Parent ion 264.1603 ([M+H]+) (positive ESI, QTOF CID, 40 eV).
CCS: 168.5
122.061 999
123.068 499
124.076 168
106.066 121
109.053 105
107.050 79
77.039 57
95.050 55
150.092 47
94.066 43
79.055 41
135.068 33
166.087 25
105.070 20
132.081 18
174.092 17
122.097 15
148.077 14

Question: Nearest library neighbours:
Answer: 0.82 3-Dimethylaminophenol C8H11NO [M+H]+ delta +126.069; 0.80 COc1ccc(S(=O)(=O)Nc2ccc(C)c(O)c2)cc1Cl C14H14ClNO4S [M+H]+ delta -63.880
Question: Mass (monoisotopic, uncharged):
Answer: 263.1521
Question: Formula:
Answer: C15H21NO3
Question: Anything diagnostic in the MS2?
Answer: 77.039 = phenyl
Question: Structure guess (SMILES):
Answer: Cc1cc(NC(=O)CC2CCC2)ccc1OCCO
